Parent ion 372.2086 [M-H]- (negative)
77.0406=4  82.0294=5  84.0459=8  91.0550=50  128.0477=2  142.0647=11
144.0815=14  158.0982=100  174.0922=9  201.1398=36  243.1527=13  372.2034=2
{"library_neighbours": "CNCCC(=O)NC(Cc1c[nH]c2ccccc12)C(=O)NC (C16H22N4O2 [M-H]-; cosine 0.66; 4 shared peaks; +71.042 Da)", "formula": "C24H27N3O", "fragments": "201.1398 C13H17N2-, 158.0982 C11H12N-, 91.0550 C7H7-", "groups": "amide, tertiary amine, benzene ring, indole, piperazine", "smiles": "O=C(CCc1c[nH]c2ccccc12)N1CCN(CC=Cc2ccccc2)CC1", "instrument": "Bruker timsTOF Pro 2", "collision_energy": "40 eV", "ccs": "190.3"}
